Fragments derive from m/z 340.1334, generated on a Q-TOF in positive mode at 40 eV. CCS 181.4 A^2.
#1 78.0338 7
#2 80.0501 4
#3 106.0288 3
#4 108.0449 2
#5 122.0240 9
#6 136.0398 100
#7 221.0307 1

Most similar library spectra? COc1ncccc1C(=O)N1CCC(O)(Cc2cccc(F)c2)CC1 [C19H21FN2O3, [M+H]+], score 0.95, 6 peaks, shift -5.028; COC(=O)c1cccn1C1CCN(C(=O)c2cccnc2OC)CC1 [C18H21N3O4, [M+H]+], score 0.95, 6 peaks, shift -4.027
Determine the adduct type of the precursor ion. [M+H]+
State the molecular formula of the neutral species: C15H21N3O4S
Note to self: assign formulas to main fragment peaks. 136.0398 C7H6NO2+, 122.0240 C6H4NO2+, 80.0501 C5H6N+, 78.0338 C5H4N+
Structure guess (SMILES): COc1ncccc1C(=O)N1CC(S(=O)(=O)NC2CCCC2)C1
Best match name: N-cyclopentyl-1-(2-methoxypyridine-3-carbonyl)azetidine-3-sulfonamide
